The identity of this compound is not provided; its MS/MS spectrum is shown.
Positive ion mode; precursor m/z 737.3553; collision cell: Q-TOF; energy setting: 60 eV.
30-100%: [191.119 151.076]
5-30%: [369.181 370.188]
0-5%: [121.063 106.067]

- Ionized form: [2M+H]+
- Chemical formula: C21H24N2O4
- Suggested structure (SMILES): COc1ccc(CC(=O)Nc2ccc(N3CCCC3=O)c(C)c2)c(OC)c1
- What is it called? 2-(2,4-dimethoxyphenyl)-N-[3-methyl-4-(2-oxopyrrolidin-1-yl)phenyl]acetamide
